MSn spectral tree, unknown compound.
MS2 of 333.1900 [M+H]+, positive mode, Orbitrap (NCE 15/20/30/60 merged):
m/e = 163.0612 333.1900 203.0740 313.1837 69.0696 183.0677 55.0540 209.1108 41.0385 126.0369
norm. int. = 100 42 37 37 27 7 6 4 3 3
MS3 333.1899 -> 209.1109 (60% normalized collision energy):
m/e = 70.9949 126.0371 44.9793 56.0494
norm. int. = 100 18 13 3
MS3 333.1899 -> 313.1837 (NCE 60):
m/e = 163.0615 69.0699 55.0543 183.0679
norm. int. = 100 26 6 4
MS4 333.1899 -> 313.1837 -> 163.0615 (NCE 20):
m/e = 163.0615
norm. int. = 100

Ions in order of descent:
C15H24F3N4O+ -(FH)-> C15H23F2N4O+
formula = C15H23F3N4O
smiles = CC(C1CCCCC1)N(C)C(=O)Nc1cn(C)nc1C(F)(F)F
